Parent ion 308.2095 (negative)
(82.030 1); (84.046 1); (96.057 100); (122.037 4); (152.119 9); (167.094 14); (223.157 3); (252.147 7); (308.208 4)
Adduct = [M-H]-
Formula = C15H27N5O2
Smiles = Cc1cc(NC(=O)CN(C)C2CNCC2O)n(C(C)(C)C)n1
Instrument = Bruker timsTOF Pro 2
Collision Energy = 40 eV
Ccs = 181.2
